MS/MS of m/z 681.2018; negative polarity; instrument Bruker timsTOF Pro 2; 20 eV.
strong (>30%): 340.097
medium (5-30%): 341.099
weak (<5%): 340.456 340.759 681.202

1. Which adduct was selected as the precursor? [2M-H]-
2. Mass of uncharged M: 341.1045
3. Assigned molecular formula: C14H19N3O5S
